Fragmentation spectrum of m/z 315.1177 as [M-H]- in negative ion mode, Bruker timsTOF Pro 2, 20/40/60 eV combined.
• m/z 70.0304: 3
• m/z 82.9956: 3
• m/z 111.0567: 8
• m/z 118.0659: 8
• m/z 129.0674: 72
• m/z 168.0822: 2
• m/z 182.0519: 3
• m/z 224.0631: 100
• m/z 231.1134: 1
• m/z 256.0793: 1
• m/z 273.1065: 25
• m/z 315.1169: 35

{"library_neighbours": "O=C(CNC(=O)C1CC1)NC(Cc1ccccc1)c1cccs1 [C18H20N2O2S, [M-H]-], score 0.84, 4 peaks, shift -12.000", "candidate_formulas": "C9H22ClFN6OS (+0.4 ppm), C12H23F2O5P (-0.4 ppm), C17H20N2O2S (+1.4 ppm), C15H22FO4P (+3.2 ppm); 51 CHNOPSFCl formulas within 10 ppm", "formula": "C17H20N2O2S", "fragments": "273.1065 C15H17N2OS-, 224.0631 C10H12N2O2S-, 129.0674 C5H9N2O2-, 118.0659 C8H8N-, 111.0567 C5H7N2O-", "groups": "amide, benzene ring, thiophene", "smiles": "CC(=O)NCCC(=O)NC(Cc1ccccc1)c1cccs1"}
